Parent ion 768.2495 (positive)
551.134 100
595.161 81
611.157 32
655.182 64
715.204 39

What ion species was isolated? [M+NH4]+
MONOISOTOPIC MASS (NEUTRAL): 750.2160
What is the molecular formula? C38H38O16
Which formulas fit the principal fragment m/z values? 715.204 C38H35O14+; 655.182 C36H31O12+; 611.157 C34H27O11+; 595.161 C34H27O10+
Classification: Lignans, neolignans and related compounds
To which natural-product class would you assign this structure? Polyketides > Polycyclic aromatic polyketides
What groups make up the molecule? ester, ketone, phenol, alcohol, benzene ring, epoxide
Give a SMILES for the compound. CC(=O)OC(C)C1C(C)(O)CC(=O)C23OC12C(=O)c1ccc(-c2ccc4c(c2O)C(O)C25OC2(C4=O)C(C(C)OC(C)=O)C(C)(O)CC5=O)c(O)c1C3O
What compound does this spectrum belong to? Julichrome Q3-3
List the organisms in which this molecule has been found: Streptomyces afghaniensis
MS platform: Orbitrap ID-X
Energy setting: NCE 20
